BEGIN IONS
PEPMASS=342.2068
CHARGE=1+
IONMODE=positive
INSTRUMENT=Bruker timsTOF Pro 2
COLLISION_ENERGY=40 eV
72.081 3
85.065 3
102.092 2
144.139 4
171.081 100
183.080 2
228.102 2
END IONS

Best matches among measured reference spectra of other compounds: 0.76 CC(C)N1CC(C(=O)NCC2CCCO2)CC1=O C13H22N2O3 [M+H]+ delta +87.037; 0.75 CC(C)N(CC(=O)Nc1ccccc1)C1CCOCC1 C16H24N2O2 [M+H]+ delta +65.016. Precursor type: [M+H]+. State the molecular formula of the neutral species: C21H27NO3. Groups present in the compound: amide, methoxy, benzene ring. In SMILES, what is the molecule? COc1ccc2cccc(CC(=O)N(C(C)C)C3CCOCC3)c2c1. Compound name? 2-(7-methoxynaphthalen-1-yl)-N-(oxan-4-yl)-N-(propan-2-yl)acetamide.
